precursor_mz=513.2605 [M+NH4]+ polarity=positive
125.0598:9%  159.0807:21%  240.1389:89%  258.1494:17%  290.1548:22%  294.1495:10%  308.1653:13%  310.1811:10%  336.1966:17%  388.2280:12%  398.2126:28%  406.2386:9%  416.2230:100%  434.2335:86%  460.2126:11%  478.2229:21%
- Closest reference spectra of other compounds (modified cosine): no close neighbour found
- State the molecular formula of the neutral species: C28H33NO7
- Peak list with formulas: 478.2229 C28H32NO6+, 460.2126 C28H30NO5+, 434.2335 C27H32NO4+, 416.2230 C27H30NO3+, 406.2386 C26H32NO3+
- Which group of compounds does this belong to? Alkaloids and derivatives > Cytochalasans
- Inferred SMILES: O=C1NC(Cc2ccccc2)C2C(C)C3(C)OC3C3C=CCC(C)C(=O)C(C)(O)C=COC(=O)OC132
- Taxa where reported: Mariannaea elegans, Aspergillus flavipes and 4 more
- MS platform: Orbitrap ID-X
- Collision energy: NCE 15
